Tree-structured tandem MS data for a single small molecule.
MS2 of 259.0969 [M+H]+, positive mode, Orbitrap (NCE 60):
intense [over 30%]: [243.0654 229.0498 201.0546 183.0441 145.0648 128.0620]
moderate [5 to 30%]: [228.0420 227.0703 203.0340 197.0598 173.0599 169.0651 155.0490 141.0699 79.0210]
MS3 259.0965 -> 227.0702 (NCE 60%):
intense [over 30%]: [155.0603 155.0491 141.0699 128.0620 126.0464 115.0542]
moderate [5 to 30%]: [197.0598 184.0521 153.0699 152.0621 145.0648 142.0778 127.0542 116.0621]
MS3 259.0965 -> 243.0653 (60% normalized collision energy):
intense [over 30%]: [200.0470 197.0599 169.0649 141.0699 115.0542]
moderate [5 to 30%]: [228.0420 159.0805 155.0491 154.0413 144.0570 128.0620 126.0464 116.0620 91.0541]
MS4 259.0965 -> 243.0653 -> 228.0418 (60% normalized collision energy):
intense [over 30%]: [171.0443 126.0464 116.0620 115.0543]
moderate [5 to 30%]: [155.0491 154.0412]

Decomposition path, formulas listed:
C15H15O4+ -(CH4O)-> C14H11O3+
C15H15O4+ -(CH4)-> C14H11O4+ -(CH3)-> C13H8O4+
- Chemical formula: C15H14O4
- Which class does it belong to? Pyranocoumarins
- Proper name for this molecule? Luvangetin
- SMILES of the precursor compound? COc1c2c(cc3ccc(=O)oc13)C=CC(C)(C)O2
